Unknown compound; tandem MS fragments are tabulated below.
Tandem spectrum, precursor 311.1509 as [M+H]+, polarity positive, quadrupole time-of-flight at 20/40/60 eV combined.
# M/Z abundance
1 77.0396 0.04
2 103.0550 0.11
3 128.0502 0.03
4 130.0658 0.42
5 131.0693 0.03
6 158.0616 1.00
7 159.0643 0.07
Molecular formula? C17H18N4O2
SMILES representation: C(=O)(NC1(c2noc(C)n2)CCC1)c1cccc2c1ccn2C
Which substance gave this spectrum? 1-methyl-N-[1-(5-methyl-1,2,4-oxadiazol-3-yl)cyclobutyl]-1H-indole-4-carboxamide
